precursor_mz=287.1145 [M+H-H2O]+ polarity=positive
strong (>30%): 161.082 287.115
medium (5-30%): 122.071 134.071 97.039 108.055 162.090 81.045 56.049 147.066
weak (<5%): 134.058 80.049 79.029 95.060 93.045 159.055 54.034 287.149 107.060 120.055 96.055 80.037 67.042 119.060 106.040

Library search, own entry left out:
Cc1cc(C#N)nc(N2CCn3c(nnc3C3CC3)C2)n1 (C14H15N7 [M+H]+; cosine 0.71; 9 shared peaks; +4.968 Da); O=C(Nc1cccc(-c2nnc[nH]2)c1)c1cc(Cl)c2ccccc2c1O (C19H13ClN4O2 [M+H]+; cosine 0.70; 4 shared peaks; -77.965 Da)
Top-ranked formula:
C14H16N4O4
What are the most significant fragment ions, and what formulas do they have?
162.090 C8H10N4+; 161.082 C8H9N4+; 122.071 C6H8N3+; 108.055 C5H6N3+; 97.039 C4H5N2O+
Give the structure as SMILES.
Cc1cc(=O)c(OCC(=O)NCCNc2ncccn2)co1
Instrument:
Orbitrap ID-X, MSn scans merged into one pseudo-MS2
Energy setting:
NCE 20/30/40/60 merged
